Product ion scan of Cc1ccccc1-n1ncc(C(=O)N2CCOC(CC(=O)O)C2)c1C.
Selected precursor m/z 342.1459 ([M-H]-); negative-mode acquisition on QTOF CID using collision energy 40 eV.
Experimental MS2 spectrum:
106.0652 / 17
130.0672 / 2
167.0841 / 3
171.0935 / 100 C11H11N2-
215.0758 / 3
215.0842 / 13
298.1540 / 3
CCS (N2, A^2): 190.4
